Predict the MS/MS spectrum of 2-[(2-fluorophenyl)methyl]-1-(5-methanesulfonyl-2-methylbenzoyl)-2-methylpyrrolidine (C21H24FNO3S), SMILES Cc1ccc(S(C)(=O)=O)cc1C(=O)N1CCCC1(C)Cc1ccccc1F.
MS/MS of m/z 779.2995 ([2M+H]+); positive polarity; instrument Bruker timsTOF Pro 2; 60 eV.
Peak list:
(390.154,28) "C21H25FNO3S+"
(214.054,6) "C9H12NO3S+"
(197.027,100) "C9H9O3S+"
(135.061,4) "C9H8F+"
(109.045,5) "C7H6F+"
Ion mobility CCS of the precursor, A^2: 261.4
